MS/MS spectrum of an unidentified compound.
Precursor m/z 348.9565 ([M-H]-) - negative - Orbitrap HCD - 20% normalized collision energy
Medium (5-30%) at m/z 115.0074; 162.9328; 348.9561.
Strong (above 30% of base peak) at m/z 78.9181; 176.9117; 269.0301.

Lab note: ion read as [M-H]-, so M = 348.9565 + 1.0073 = 349.9638 Da.
Elemental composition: C10H9BrF2N4OS, -3.1 ppm, RDBE 7.
Fragments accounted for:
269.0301 C10H7F2N4OS-, loss of hydrogen bromide (BrH)
176.9117 C3H2BrN2S-, loss of C7H6F2N2O
78.9181 Br-, loss of C10H8F2N4OS; bromide
Observed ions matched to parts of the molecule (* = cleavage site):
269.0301 *c1cnc(NC(=O)Cn2nc(C(F)F)cc2C)s1
176.9117 *Nc1ncc(Br)s1
All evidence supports C10H9BrF2N4OS with the connectivity n1(CC(=O)Nc2ncc(Br)s2)nc(C(F)F)cc1C.
